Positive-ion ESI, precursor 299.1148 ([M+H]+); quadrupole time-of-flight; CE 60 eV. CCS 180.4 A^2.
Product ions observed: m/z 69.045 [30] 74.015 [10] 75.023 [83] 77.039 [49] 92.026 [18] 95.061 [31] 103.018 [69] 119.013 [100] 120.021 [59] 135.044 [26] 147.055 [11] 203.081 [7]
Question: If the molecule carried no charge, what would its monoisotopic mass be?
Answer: 298.1066
Question: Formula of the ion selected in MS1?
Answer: C15H15N4O3+
Question: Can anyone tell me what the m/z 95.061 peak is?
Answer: C5H7N2+
Question: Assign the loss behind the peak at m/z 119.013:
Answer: C8H12N4O
Question: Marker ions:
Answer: 77.039 = phenyl
Question: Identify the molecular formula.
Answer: C15H14N4O3
Question: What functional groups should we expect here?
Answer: ester; methoxy; benzene ring; imidazole
Question: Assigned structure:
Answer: COC(=O)c1ccc(-c2noc(C(C)n3ccnc3)n2)cc1
